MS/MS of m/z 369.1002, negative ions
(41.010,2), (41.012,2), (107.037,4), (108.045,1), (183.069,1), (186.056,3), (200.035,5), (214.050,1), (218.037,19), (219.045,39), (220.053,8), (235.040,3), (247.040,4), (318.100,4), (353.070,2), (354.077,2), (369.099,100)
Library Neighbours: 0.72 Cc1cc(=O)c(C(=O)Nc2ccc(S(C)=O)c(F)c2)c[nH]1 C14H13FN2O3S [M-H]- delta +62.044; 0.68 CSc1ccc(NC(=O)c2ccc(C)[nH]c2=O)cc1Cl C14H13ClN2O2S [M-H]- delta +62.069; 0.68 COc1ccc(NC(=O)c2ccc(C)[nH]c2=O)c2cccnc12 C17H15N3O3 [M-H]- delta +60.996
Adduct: [M-H]-
Formula: C20H19ClN2O3
Fragments: 318.100 C19H14N2O3-, 220.053 C12H11ClNO-, 218.037 C12H9ClNO-
Smiles: COc1ccc(NC(=O)c2ccc(NC3=C(C)C(=O)CC3)c(Cl)c2)cc1
Instrument: Orbitrap ID-X
Collision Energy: stepped or merged NCE 20/45/60
